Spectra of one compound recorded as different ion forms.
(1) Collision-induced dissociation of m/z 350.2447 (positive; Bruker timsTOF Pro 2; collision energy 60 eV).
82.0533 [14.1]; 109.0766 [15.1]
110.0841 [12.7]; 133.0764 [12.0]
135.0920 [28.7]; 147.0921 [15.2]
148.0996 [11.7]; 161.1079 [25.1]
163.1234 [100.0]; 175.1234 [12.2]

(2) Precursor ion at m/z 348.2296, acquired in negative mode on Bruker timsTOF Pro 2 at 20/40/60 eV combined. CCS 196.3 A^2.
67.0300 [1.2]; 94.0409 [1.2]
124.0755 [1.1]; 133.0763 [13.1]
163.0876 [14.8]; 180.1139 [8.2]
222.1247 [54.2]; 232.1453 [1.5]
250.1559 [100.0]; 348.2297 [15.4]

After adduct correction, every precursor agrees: 349.2374 from 350.2447 as [M+H]+, 349.2369 from 348.2296 as [M-H]-.
{"formula": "C19H31N3O3", "fragments": "from the [M+H]+ precursor, 163.1234 C10H15N2+; 161.1079 C10H13N2+; 147.0921 C9H11N2+; 135.0920 C8H11N2+; 109.0766 C6H9N2+", "smiles": "CCn1ccnc1C(NC(=O)CC1(O)CCCCC1)C1CCOCC1"}
